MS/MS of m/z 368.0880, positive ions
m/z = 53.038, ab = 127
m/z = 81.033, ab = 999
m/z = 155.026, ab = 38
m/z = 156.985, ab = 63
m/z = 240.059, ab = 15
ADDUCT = [M+H]+
NEUTRAL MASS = 367.0809
FORMULA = C18H19ClFNO2S
RDBE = 9
SMILES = O=C(c1c(F)cccc1Cl)N1CCC(CSCc2ccco2)CC1
INSTRUMENT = Orbitrap ID-X
COLLISION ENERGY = 60% (normalized)
